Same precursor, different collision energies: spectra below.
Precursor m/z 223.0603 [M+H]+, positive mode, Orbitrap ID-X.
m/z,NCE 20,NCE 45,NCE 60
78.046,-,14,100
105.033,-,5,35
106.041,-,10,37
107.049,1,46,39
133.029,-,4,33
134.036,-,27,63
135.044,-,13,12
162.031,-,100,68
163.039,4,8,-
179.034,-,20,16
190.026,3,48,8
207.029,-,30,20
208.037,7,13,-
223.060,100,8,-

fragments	208.037 C10H8O5+, 207.029 C10H7O5+, 190.026 C10H6O4+, 179.034 C9H7O4+, 162.031 C9H6O3+, 135.044 C8H7O2+, 134.036 C8H6O2+, 133.029 C8H5O2+
formula	C11H10O5
np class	Shikimates and Phenylpropanoids > Coumarins > Simple coumarins
smiles	O(C)c1cc2ccc(=O)oc2c(O)c1OC
name	Fraxidin
reported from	Saposhnikovia divaricata, Salsola laricifolia, among others
